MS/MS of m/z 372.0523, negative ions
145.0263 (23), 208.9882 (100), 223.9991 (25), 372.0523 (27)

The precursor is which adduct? [M-H]-
Formulas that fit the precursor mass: C16H14F3NO4S (0.0 ppm), C8H16ClF4N5O3S (-0.7 ppm), C13H21ClFNO4S2 (+3.0 ppm), C12H16N5O5PS (-3.8 ppm); 73 CHNOPSFCl formulas within 5 ppm
Based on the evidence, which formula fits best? C16H14F3NO4S
SMILES: O=C(O)C(Cc1ccccc1)NS(=O)(=O)c1ccccc1C(F)(F)F
MS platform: Orbitrap ID-X
Energy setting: 20% (normalized)
